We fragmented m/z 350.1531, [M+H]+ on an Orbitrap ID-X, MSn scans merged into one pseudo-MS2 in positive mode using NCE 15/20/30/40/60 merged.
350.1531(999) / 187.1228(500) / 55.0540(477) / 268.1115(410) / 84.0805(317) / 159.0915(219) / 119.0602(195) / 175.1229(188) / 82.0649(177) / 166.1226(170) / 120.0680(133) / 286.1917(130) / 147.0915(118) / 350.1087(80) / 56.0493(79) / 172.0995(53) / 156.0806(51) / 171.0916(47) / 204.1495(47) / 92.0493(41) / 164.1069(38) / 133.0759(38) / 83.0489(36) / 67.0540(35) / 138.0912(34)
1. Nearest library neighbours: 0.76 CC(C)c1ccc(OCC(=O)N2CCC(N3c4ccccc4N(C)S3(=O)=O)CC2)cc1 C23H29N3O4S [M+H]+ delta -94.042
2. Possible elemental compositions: C17H23N3O3S (-0.5 ppm), C16H25ClFNO4 (+0.6 ppm), C12H23F4N3O2S (+3.2 ppm); 31 CHNOPSFCl formulas within 5 ppm
3. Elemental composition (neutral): C17H23N3O3S
4. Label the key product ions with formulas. 268.1115 C12H18N3O2S+; 187.1228 C12H15N2+; 159.0915 C10H11N2+; 84.0805 C5H10N+; 55.0540 C4H7+
5. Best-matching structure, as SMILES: CN1c2ccccc2N(C2CCN(C(=O)C3CCC3)CC2)S1(=O)=O
